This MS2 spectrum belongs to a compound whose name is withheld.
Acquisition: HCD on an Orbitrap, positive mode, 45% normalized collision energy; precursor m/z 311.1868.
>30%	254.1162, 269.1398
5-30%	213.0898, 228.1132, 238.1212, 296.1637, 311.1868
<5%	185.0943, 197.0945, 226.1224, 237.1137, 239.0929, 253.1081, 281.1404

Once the [M+H]+ adduct is accounted for, M = 311.1868 - 1.0073 = 310.1795 Da.
Candidates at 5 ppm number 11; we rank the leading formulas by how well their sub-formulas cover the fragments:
C18H22N4O +0.5 ppm, 99%
C14H27FO6 +1.2 ppm, 90%
C8H20F2N10O +1.8 ppm, 90%
C10H24ClFN8 -0.4 ppm, 89%
Consensus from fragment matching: C18H22N4O (+0.5 ppm error, RDBE 10).
Going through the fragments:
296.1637 C17H20N4O+, loss of a methyl radical (CH3)
269.1398 C15H17N4O+, loss of propene (C3H6)
254.1162 C14H14N4O+, loss of C4H9
253.1081 C14H13N4O+, loss of C4H10
Substructure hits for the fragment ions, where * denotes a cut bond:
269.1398 *Nc1cc(C)nc2c(-c3ccccc3OC)c(C)nn12
Compound: COc1ccccc1-c1c(C)nn2c(NC(C)C)cc(C)nc12; Formula: C18H22N4O
